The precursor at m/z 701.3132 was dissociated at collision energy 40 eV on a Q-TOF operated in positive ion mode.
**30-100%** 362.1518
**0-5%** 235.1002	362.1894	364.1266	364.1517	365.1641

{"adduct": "[2M+Na]+", "neutral_mass": "339.1617", "formula": "C16H25N3O3S", "rdbe": "6"}
